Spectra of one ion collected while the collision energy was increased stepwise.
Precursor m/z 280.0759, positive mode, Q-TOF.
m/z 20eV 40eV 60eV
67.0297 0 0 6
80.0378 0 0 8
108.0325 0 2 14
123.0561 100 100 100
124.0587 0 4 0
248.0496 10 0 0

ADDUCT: [M+H]+
FRAGMENTS: 248.0496 C11H10N3O2S+, 123.0561 C6H7N2O+, 108.0325 C5H4N2O+
FORMULA: C12H13N3O3S
SMILES: CCc1cc(C(=O)Nc2cc(C(=O)OC)cs2)[nH]n1
